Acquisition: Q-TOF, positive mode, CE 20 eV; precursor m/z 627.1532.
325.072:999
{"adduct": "[2M+Na]+", "formula": "C16H15ClN2O2", "precursor_ion": "C32H30Cl2N4NaO4+"}
